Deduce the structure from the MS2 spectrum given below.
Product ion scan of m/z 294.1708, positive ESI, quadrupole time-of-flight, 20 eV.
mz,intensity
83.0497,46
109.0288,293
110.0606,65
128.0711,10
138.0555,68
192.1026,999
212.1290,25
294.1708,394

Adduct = [M+H]+
Neutral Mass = 293.1627
Precursor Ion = C16H24NO4+
Fragments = 192.1026 C11H14NO2+; 138.0555 C7H8NO2+; 109.0288 C6H5O2+
Formula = C16H23NO4
Rdbe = 6
Smiles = Cc1ccoc1C(=O)N1CCC(OCC2CCOC2)CC1
